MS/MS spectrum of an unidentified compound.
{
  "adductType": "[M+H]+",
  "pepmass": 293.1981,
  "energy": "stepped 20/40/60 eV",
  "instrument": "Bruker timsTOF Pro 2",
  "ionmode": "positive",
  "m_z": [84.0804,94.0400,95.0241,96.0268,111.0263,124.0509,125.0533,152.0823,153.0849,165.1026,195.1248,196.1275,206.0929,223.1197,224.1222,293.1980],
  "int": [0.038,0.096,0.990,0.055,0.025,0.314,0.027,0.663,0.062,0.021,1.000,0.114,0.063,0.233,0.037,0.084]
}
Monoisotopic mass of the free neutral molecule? 292.1899
Precursor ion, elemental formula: C15H25N4O2+
What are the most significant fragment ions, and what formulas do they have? 223.1197 C10H15N4O2+, 206.0929 C10H12N3O2+, 195.1248 C9H15N4O+, 152.0823 C7H10N3O+, 124.0509 C5H6N3O+, 95.0241 C4H3N2O+, 94.0400 C4H4N3+, 84.0804 C5H10N+
Annotate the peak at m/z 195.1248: C9H15N4O+
Neutral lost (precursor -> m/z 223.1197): C5H10
What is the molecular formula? C15H24N4O2
Rings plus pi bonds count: 6
Notes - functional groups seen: amide, lactam, pyrazole
Connectivity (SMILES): CCC(CC)n1nccc1C(=O)N1CCCNC(=O)C1C
Name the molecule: (3S)-3-methyl-4-[1-(pentan-3-yl)-1H-pyrazole-5-carbonyl]-1,4-diazepan-2-one
